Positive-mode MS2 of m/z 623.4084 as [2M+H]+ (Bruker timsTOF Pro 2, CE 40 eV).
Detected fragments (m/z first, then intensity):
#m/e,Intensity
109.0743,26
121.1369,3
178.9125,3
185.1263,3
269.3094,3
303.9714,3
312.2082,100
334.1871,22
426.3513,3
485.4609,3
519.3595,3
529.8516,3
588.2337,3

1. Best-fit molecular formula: C19H25N3O
2. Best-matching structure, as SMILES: Cc1ccc2c(c1)CN(C(=O)C(C)c1cnn(C)c1)C(C)(C)C2
